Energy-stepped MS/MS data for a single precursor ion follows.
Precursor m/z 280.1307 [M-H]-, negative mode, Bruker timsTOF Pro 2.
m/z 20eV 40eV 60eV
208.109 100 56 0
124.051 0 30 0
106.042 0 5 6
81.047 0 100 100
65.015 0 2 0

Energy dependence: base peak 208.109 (C10H14N3O2-) at low CE -> 81.047 (C4H5N2-) at high CE.
Q: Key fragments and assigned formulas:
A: 208.109 C10H14N3O2-, 124.051 C5H6N3O-, 81.047 C4H5N2-
Q: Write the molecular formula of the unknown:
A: C13H19N3O4
Q: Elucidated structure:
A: Cc1nc(C(=O)N(CCC(=O)O)CC2CCCO2)c[nH]1
